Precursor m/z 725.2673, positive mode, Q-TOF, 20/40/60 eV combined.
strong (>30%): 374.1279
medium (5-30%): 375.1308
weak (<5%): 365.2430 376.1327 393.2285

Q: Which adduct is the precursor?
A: [2M+Na]+
Q: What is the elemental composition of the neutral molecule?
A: C20H18FN3O2
Q: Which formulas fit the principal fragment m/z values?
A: 374.1279 C20H18FN3NaO2+
